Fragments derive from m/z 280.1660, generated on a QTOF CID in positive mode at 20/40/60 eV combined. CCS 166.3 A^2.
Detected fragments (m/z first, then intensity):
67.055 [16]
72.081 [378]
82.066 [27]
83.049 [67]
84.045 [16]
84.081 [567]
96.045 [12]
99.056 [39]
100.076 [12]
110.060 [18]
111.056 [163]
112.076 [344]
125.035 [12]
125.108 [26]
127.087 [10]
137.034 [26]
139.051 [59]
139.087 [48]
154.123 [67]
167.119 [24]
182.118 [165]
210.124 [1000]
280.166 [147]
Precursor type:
[M+H]+
Neutral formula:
C14H21N3O3
Which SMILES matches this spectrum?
Cc1cc(NC(=O)CN(CC2CCOC2)C2CC2)no1
Compound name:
2-{cyclopropyl[(oxolan-3-yl)methyl]amino}-N-(5-methyl-1,2-oxazol-3-yl)acetamide
